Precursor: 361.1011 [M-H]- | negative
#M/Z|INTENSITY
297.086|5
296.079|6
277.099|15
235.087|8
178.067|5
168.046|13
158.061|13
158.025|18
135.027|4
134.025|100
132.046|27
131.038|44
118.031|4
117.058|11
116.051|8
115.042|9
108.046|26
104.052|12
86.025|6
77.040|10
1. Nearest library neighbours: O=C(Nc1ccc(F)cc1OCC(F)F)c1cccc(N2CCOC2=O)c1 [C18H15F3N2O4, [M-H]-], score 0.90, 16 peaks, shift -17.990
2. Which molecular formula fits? C18H16F2N2O4
3. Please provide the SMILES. O=C(Nc1ccccc1OCC(F)F)c1cccc(N2CCOC2=O)c1
4. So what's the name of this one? N-[2-(2,2-difluoroethoxy)phenyl]-3-(2-oxo-1,3-oxazolidin-3-yl)benzamide
5. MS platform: Bruker timsTOF Pro 2
6. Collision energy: 40 eV
7. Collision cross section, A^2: 182.8
